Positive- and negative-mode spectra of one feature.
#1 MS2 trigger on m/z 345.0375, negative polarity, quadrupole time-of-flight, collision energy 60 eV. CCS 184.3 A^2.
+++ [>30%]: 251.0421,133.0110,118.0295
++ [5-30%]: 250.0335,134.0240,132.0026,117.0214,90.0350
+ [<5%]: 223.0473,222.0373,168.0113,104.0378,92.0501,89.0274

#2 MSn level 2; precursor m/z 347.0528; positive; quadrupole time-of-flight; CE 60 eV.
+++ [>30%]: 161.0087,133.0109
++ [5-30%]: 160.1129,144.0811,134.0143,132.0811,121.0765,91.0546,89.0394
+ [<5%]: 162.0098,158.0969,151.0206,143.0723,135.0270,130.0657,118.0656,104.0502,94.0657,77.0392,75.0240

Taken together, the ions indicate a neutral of 346.0448 from 345.0375 as [M-H]-, 346.0455 from 347.0528 as [M+H]+.
FORMULA: C16H14N2O3S2
FRAGMENTS: from the [M+H]+ precursor, 133.0109 C8H5S+, 104.0502 C7H6N+
SMILES: CNS(=O)(=O)c1ccc(NC(=O)c2ccc3sccc3c2)cc1
NAME: N-[4-(methylsulfamoyl)phenyl]-1-benzothiophene-5-carboxamide
